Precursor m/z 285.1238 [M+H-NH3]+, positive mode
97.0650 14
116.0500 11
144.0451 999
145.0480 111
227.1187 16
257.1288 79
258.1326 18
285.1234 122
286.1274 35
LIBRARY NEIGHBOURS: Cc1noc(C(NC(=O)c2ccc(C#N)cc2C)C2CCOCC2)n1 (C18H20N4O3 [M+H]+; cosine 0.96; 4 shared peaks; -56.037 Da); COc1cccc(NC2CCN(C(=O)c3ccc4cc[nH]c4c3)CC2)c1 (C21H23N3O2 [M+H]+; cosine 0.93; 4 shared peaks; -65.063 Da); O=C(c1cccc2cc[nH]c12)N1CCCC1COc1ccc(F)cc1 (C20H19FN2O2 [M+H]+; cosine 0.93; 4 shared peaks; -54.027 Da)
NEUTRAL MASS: 301.1426
FORMULA: C16H19N3O3
PRECURSOR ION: C16H17N2O3+
NEUTRAL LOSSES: CO (carbon monoxide) to 257.1288
GROUPS: amide; benzene ring; indole
SMILES: NC(=O)C1(CNC(=O)c2ccc3cc[nH]c3c2)CCOCC1
INSTRUMENT: Bruker timsTOF Pro 2
COLLISION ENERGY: 20 eV
CCS: 165.8
